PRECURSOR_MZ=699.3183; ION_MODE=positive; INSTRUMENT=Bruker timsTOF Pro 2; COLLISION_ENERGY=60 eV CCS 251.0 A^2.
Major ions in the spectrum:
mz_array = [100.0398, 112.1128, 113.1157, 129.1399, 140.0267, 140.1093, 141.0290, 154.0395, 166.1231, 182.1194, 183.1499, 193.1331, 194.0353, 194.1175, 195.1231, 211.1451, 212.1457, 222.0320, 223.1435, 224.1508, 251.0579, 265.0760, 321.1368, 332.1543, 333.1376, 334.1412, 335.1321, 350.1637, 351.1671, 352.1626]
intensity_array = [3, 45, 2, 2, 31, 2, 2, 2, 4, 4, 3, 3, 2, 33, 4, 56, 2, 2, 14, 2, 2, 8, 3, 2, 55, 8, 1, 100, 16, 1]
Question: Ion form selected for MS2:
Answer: [2M+H]+
Question: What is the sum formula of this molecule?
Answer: C18H24ClN3O2
Question: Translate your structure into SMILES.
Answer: C1C(=O)N(c2ccccc2Cl)CC1C(=O)N1CCCC(C(C)N)C1
